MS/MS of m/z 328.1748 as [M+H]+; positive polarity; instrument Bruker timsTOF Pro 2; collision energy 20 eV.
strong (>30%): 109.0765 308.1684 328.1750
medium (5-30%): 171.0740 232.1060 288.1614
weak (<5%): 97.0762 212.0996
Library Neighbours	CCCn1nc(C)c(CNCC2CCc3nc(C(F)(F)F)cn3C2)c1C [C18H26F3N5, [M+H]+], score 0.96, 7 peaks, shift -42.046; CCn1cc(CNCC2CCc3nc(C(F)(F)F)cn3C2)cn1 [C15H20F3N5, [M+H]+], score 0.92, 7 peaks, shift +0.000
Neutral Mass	327.1671
Candidate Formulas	C15H20F3N5 (+1.4 ppm), C9H25N7O4S (-4.1 ppm), C14H28Cl2FN3 (+9.5 ppm), C15H25F4NS (+9.6 ppm); 29 CHNOPSFCl formulas within 10 ppm
Formula	C15H20F3N5
Fragments	308.1684 C15H20F2N5+, 288.1614 C15H19FN5+, 232.1060 C10H13F3N3+, 171.0740 C8H9F2N2+, 109.0765 C6H9N2+
Smiles	Cc1nn(C)cc1CNCC1CCc2nc(C(F)(F)F)cn2C1
